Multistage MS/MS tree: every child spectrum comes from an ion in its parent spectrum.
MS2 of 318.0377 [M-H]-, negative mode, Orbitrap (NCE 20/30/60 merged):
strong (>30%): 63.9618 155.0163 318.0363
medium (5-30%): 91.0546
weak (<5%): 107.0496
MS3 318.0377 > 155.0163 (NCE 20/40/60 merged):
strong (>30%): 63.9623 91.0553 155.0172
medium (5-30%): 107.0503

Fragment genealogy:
C14H12N3O2S2- -(C7H5N3S)-> C7H7O2S-
What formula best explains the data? C14H13N3O2S2
Inferred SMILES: n1snc2ccc(C)c(NS(=O)(=O)c3ccc(C)cc3)c12
